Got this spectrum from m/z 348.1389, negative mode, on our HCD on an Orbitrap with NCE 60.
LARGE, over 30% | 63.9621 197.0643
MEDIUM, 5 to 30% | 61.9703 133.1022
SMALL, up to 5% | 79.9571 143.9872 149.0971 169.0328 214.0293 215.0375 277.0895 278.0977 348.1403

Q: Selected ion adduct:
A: [M-H]-
Q: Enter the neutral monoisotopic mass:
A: 349.1460
Q: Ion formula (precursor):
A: C17H22N3O3S-
Q: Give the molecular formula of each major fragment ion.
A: 197.0643 C10H13O2S-; 63.9621 O2S-; 61.9703 NOS-
Q: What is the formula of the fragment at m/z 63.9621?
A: O2S-
Q: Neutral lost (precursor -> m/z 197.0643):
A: C7H9N3O
Q: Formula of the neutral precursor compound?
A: C17H23N3O3S
Q: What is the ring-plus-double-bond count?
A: 8
Q: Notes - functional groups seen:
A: sulfonamide; benzene ring; pyrazole
Q: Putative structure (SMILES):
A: Cc1cc(C)c(C)c(S(=O)(=O)Nc2cnn(C3CCOC3)c2)c1C
